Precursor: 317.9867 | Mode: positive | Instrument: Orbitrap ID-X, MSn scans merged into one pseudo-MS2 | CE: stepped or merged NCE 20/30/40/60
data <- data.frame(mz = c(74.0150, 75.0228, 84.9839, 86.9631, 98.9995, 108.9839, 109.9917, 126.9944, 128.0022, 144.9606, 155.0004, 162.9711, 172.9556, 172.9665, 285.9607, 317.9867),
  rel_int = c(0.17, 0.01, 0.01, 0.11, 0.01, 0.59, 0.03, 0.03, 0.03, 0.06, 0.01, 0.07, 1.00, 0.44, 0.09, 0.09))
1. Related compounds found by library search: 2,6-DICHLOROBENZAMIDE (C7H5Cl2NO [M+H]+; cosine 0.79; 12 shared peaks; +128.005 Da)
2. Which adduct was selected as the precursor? [M+H]+
3. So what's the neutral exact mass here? 316.9793
4. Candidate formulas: C11H9Cl2N3O2S (+0.5 ppm), C11H6Cl2F5N (-1.0 ppm), C10H9ClN3O3PS (+1.1 ppm), C7H10ClFN3O4PS (-2.5 ppm), C15H5F2NOS2 (+4.3 ppm); 31 CHNOPSFCl formulas within 5 ppm
5. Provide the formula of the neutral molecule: C11H9Cl2N3O2S
6. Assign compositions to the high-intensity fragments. 172.9556 C7H3Cl2O+, 108.9839 C6H2Cl+, 74.0150 C6H2+
7. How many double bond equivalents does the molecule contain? 8
8. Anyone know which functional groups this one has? amide, methoxy, benzene ring, aryl chloride
9. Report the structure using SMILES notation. COCc1nnc(NC(=O)c2c(Cl)cccc2Cl)s1
